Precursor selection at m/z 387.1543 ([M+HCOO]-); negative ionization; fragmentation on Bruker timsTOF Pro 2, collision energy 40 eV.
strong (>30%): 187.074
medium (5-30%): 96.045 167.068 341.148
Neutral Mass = 342.1555
Formula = C17H21F3N2O2
Fragments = 341.148 C17H20F3N2O2-; 187.074 C10H10F3-; 167.068 C10H9F2-
Smiles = CC(C)(CNC(=O)C1CCC(=O)NC1)c1cccc(C(F)(F)F)c1
Name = N-{2-methyl-2-[3-(trifluoromethyl)phenyl]propyl}-6-oxopiperidine-3-carboxamide
